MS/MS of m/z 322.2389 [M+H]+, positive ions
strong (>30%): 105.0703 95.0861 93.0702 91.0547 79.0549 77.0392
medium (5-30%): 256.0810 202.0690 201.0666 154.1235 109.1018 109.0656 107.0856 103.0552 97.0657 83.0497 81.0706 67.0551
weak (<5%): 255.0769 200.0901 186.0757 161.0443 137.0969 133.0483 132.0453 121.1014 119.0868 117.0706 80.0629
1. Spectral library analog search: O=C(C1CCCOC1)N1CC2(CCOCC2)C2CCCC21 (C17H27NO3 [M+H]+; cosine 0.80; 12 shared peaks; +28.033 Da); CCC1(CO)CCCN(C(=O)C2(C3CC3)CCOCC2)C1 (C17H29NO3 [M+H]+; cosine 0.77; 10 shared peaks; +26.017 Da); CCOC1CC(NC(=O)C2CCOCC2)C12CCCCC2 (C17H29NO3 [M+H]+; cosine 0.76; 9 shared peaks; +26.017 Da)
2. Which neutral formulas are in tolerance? C19H31NO3 (+3.8 ppm), C17H33F2NS (+4.5 ppm), C16H35NO3S (-6.7 ppm), C13H32N5O2P (+7.0 ppm), C14H29F2N5O (-7.5 ppm); 11 CHNOPSFCl formulas within 10 ppm
3. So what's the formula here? C19H31NO3
4. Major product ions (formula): 105.0703 C8H9+; 95.0861 C7H11+; 91.0547 C7H7+; 79.0549 C6H7+; 77.0392 C6H5+
5. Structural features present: amide, alcohol
6. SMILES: O=C(CC1CC2CCC1C2)NC(C1CC1)C1(CO)CCOCC1
7. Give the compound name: 2-{bicyclo[2.2.1]heptan-2-yl}-N-{cyclopropyl[4-(hydroxymethyl)oxan-4-yl]methyl}acetamide
8. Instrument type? Bruker timsTOF Pro 2
9. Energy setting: 60 eV
10. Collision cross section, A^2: 180.7
